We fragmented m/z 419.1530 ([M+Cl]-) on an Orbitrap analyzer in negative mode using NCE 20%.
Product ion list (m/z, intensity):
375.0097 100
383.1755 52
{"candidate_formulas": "C25H24N2O2 (-0.5 ppm), C10H28N10O2S2 (-0.6 ppm), C16H33ClN2O4S (-3.5 ppm); 40 CHNOPSFCl formulas within 5 ppm", "formula": "C25H24N2O2", "fragments": "383.1755 C25H23N2O2-", "smiles": "CC(=O)N1CCCc2cc(NC(=O)Cc3ccc(-c4ccccc4)cc3)ccc21"}
